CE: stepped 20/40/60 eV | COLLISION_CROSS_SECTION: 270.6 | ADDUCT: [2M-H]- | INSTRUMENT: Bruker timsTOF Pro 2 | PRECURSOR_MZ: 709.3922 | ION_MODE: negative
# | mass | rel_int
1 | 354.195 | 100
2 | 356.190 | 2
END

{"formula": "C19H25N5O2", "rdbe": "10"}
